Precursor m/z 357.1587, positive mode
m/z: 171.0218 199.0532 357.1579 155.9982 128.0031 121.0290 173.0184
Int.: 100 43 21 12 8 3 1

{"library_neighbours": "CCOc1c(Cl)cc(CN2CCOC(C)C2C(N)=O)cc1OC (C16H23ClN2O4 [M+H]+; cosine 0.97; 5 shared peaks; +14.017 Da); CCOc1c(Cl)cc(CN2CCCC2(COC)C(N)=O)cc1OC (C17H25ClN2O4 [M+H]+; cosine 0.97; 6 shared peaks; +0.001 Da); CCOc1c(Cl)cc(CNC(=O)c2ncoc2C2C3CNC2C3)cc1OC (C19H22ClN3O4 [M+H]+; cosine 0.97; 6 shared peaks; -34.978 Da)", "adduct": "[M+H]+", "formula": "C17H25ClN2O4", "groups": "amide; alcohol; methoxy; tertiary amine; benzene ring; piperidine; aryl chloride", "smiles": "CCOc1c(Cl)cc(CN2CCCC(O)(CC(N)=O)C2)cc1OC", "instrument": "Bruker timsTOF Pro 2", "collision_energy": "20/40/60 eV combined", "ccs": "185.9"}
